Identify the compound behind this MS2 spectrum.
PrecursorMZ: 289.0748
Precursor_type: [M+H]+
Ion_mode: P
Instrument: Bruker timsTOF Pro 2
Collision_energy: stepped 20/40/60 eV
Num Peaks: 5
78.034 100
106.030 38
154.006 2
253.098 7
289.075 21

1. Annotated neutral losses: ClH (hydrogen chloride) to 253.098
2. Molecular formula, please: C15H13ClN2O2
3. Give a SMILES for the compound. CC1CN(C(=O)c2ccccn2)c2cc(Cl)ccc2O1
